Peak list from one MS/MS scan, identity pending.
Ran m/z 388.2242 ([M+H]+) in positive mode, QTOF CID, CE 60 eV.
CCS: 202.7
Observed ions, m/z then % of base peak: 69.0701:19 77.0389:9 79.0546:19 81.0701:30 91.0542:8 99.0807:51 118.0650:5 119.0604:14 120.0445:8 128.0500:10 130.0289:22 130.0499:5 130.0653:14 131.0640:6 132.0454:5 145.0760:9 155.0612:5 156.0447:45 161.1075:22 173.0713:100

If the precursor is [M+H]+, then M = 388.2242 - 1.0073 = 387.2169 Da.
Taking C21H29N3O4 from the 56 candidates at 10 ppm (+2.9 ppm error, RDBE 9).
Breaking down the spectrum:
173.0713 C10H9N2O+, loss of C11H21NO3
161.1075 C10H13N2+, loss of C11H17NO4
156.0447 C10H6NO+, loss of C11H24N2O3
130.0289 C8H4NO+, loss of C13H26N2O3
99.0807 C6H11O+, loss of C15H19N3O3
81.0701 C6H9+, loss of C15H21N3O4
69.0701 C5H9+, loss of C16H21N3O4
For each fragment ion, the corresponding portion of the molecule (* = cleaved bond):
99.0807 *CC1CCOCC1
Note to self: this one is CON(CC1CCOCC1)C(=O)CCc1nc(-c2ccc(C(C)C)cc2)no1, C21H29N3O4.
